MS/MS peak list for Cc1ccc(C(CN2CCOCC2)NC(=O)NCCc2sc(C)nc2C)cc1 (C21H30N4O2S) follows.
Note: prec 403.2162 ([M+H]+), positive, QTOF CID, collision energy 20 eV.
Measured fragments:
Big peaks, > 30 %: m/z 204.139,403.217
Mid-size peaks, 5–30 %: m/z 221.165,247.145,316.148
Small peaks, ≤ 5 %: m/z 157.080,183.059
Collision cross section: 194.1
